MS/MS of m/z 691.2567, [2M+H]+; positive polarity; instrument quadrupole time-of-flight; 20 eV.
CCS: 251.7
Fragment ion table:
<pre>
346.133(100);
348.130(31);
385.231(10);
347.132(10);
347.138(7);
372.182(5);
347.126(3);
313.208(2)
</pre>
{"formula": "C18H20ClN3O2"}
